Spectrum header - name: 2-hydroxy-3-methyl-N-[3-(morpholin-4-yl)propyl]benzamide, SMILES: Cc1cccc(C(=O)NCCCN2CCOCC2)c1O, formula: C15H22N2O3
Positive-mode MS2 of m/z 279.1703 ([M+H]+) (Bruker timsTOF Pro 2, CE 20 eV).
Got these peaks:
# TALL (>30%)
279.1710 192.1027
# MEDIUM (5-30%)
145.1346 135.0449
